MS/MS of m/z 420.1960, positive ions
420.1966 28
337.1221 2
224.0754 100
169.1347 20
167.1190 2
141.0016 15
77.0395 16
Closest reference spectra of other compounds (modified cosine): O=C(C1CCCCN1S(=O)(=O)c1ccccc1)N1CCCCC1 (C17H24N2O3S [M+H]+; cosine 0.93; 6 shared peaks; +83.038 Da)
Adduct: [M+H]+
Molecular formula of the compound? C21H29N3O4S
What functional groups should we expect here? amide, lactam, sulfonamide, benzene ring, piperidine
Q: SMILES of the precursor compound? CN1CCC2(CCN(C(=O)C3CCCCN3S(=O)(=O)c3ccccc3)CC2)C1=O
Instrument: Bruker timsTOF Pro 2
CE: 20/40/60 eV combined
Collision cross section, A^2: 197.1
